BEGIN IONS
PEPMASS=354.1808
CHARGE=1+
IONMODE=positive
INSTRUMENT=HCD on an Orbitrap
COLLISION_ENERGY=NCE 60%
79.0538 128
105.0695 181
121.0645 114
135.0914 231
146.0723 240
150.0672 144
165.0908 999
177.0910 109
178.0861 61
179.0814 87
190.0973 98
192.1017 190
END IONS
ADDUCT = [M+H]+
NEUTRAL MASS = 353.1739
PRECURSOR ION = C20H24N3O3+
FRAGMENTS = 192.1017 C11H14NO2+, 165.0908 C10H13O2+, 135.0914 C8H11N2+, 105.0695 C8H9+, 79.0538 C6H7+
DIAGNOSTIC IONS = 121.0645 = methoxybenzyl
FORMULA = C20H23N3O3
RDBE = 11
GROUPS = amide, methoxy, benzene ring
SMILES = COc1cc2c(cc1OC)CN(C(=O)c1cc3c(nn1)CCCC3)CC2
